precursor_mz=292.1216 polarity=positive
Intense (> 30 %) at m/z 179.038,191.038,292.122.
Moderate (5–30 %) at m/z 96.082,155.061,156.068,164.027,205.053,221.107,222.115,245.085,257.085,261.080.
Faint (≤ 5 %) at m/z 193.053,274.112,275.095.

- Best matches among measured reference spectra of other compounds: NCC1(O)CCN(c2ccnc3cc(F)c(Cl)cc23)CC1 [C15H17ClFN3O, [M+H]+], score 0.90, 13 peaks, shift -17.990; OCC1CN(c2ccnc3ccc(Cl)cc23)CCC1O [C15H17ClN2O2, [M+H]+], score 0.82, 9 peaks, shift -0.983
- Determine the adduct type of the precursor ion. [M+H]+
- Formulas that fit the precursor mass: C15H18ClN3O (+1.7 ppm), C13H22FNOS2 (+5.6 ppm), C8H15ClFN9 (+7.0 ppm); 30 CHNOPSFCl formulas within 10 ppm
- Neutral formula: C15H18ClN3O
- Interpreted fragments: 261.080 C14H14ClN2O+; 245.085 C14H14ClN2+; 205.053 C11H10ClN2+; 191.038 C10H8ClN2+; 179.038 C9H8ClN2+; 164.027 C9H7ClN+; 155.061 C10H7N2+; 96.082 C6H10N+
- Note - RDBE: 8
- Structural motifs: alcohol; primary amine; benzene ring; pyridine; piperidine; aryl chloride
- Canonical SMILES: NCC1(O)CCN(c2ccnc3c(Cl)cccc23)CC1
- MS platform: Bruker timsTOF Pro 2
- Which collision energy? 40 eV
- CCS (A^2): 164.5
